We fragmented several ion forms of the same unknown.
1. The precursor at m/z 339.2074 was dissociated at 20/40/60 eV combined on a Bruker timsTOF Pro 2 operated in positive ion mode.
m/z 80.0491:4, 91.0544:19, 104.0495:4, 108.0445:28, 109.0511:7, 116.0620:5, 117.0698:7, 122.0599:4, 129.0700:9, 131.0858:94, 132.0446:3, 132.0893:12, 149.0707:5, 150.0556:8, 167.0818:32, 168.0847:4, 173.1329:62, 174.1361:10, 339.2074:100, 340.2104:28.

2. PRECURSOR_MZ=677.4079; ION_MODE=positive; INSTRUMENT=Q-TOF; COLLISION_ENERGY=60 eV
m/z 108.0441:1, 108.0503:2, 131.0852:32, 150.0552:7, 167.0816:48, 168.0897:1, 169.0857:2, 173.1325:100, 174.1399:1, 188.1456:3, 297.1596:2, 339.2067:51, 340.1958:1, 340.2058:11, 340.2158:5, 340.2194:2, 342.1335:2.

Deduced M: 338.2001 from 339.2074 as [M+H]+; 338.2003 from 677.4079 as [2M+H]+.
- What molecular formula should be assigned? C21H26N2O2
- Which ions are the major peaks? from the [2M+H]+ precursor, 339.2067 C21H27N2O2+; 173.1325 C13H17+; 167.0816 C8H11N2O2+; 150.0552 C8H8NO2+; 131.0852 C10H11+
- Structure, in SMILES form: CC(C)c1ccc2c(c1)C(NC(=O)CCc1ccc(=O)[nH]c1)CCC2
